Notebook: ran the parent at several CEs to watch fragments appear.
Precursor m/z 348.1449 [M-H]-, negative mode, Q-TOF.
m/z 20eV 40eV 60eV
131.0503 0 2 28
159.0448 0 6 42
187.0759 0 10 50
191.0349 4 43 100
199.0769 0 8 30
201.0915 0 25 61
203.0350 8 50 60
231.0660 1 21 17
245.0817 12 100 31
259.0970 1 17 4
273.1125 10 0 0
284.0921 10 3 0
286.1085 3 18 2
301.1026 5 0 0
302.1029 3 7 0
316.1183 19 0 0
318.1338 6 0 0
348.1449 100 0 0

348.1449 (C18H22NO6-) dominates at low energy and 191.0349 (C10H7O4-) at high energy.
{"formula": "C18H23NO6", "smiles": "CONC(=O)CCC(C)=CCc1c(O)c2c(c(C)c1OC)COC2=O"}
